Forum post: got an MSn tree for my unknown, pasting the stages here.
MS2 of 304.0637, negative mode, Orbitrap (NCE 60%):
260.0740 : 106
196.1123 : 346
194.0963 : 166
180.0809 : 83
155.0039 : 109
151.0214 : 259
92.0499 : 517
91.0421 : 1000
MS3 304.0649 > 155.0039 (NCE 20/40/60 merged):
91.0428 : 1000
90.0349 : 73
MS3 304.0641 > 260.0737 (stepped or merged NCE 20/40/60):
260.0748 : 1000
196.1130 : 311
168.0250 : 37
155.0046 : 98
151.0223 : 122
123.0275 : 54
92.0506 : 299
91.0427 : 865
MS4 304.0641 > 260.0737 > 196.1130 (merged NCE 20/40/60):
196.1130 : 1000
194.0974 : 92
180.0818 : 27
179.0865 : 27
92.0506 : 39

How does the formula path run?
C15H14NO4S- -(C9H9O2)-> C6H5NO2S-
C15H14NO4S- -(CO2)-> C14H14NO2S-
1. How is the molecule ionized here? [M-H]-
2. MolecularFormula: C15H15NO4S
3. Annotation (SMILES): Cc1ccc(C)c(S(=O)(=O)Nc2ccccc2C(=O)O)c1
4. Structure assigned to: 2-(2,5-Dimethyl-benzenesulfonylamino)-benzoic acid
